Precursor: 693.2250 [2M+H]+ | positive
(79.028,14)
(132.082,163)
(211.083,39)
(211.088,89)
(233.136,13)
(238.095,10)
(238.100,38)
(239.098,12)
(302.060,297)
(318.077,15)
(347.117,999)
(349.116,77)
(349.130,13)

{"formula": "C16H18N4O3S", "precursor_ion": "C32H37N8O6S2+", "smiles": "CN(C)S(=O)(=O)c1ccc2c(c1)N(C(=O)c1cnccn1)CCC2", "instrument": "Bruker timsTOF Pro 2", "collision_energy": "20/40/60 eV combined", "ccs": "245.2"}
